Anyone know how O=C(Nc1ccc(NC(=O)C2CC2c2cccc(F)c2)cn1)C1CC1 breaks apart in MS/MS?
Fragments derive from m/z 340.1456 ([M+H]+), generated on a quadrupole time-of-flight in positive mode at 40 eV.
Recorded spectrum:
MINOR (<5%): 104.0501; 105.0456; 111.0560; 132.0452; 160.0874; 163.0562; 186.0689
MODERATE (5-30%): 109.0453; 110.0719; 131.0611; 133.0418; 135.0610; 136.0511; 159.0559; 255.0934; 322.1360
MAJOR (>30%): 272.1202
